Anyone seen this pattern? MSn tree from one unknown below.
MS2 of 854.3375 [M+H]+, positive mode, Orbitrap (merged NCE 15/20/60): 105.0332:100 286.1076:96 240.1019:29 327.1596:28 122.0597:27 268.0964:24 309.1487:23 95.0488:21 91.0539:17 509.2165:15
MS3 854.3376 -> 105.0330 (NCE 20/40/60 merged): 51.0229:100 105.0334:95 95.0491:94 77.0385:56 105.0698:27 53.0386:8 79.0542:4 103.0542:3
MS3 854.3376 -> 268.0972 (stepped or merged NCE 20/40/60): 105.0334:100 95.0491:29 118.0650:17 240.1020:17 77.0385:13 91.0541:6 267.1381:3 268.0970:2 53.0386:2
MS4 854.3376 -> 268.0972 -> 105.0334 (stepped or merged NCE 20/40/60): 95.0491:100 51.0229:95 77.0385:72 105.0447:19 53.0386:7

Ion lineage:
C47H52NO14+ -(C40H47NO13)-> C7H5O+
C47H52NO14+ -(C31H38O11)-> C16H14NO3+ -(C9H9NO2)-> C7H5O+
- Which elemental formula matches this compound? C47H51NO14
- Which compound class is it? Lipids and lipid-like molecules > Prenol lipids > Diterpenoids
- Give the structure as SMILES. CC(=O)OC1C(=O)C2(C)C(O)CC3OCC3(OC(C)=O)C2C(OC(=O)c2ccccc2)C2(O)CC(OC(=O)C(O)C(NC(=O)c3ccccc3)c3ccccc3)C(C)=C1C2(C)C
- Source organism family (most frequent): Taxaceae
